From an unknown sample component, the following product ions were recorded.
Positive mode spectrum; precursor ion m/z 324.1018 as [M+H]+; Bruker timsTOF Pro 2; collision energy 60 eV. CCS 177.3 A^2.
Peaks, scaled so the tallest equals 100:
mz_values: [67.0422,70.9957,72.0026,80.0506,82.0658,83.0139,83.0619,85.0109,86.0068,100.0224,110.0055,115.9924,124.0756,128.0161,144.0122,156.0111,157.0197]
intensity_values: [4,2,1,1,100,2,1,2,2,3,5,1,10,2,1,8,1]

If [M+H]+ is correct, the neutral compound is 324.1018 - 1.0073 = 323.0945 Da.
Taking C14H17N3O4S from the 63 candidates at 10 ppm (+1.7 ppm error, RDBE 8).
Product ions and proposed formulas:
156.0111 C6H6NO2S+, loss of C8H12N2O2
124.0756 C7H10NO+, loss of C7H8N2O3S
110.0055 C5H4NS+, loss of C9H14N2O4
100.0224 C4H6NS+, loss of C10H12N2O4
82.0658 C5H8N+, loss of C9H10N2O4S
67.0422 C4H5N+, loss of C10H13N2O4S
Answer: C14H17N3O4S, Cc1nc(CNC(=O)C(C)c2c(C)noc2C)sc1C(=O)O
